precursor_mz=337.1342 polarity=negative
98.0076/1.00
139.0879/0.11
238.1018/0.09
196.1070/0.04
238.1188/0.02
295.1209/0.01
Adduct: [M-H]-
Candidate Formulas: C15H22N4O3S (+0.6 ppm), C15H19F5N2O (-0.8 ppm), C18H18F4N2 (+2.6 ppm), C17H23ClN2O3 (+5.2 ppm), C9H22ClF3N6O2 (-8.9 ppm); 52 CHNOPSFCl formulas within 10 ppm
Formula: C15H22N4O3S
Groups: amide, thiazole
Smiles: C(=O)(CNC(=O)CNC(C)=O)NC1(c2nc(C)cs2)CCCC1
Instrument: Bruker timsTOF Pro 2
Collision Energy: 40 eV
Ccs: 185.9
